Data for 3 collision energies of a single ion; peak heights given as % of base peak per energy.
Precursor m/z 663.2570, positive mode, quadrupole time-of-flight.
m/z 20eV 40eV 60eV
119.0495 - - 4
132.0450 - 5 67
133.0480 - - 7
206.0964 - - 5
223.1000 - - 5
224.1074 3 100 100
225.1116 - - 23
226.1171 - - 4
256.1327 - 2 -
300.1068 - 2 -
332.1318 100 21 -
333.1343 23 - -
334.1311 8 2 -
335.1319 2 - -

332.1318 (C18H22NO3S+) rules the low-energy spectrum, and 224.1074 (C15H14NO+) rules the high-energy one.
adduct: [2M+H]+
fragments: 332.1318 C18H22NO3S+, 224.1074 C15H14NO+, 132.0450 C8H6NO+
formula: C18H21NO3S
smiles: COCCS(=O)Cc1cccc(NC(=O)c2cccc(C)c2)c1
